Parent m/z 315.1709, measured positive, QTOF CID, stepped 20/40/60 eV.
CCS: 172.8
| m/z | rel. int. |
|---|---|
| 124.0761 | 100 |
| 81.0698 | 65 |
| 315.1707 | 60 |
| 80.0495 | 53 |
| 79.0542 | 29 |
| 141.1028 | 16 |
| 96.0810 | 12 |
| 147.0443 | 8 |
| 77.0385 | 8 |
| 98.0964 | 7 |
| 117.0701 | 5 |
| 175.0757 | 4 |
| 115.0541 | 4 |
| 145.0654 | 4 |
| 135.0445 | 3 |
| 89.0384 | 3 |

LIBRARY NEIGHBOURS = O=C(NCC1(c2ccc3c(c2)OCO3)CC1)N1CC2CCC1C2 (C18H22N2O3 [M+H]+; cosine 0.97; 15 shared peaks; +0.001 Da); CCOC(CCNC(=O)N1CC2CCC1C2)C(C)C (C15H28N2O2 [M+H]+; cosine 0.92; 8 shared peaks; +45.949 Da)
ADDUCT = [M+H-H2O]+
FORMULA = C18H24N2O4
FRAGMENTS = 124.0761 C7H10NO+, 96.0810 C6H10N+, 81.0698 C6H9+, 79.0542 C6H7+, 77.0385 C6H5+
DIAGNOSTIC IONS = 77.0385 = phenyl
SMILES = CCC(=O)Nc1ccc(NC(=O)CC2(C(=O)O)CCCC2)cc1C
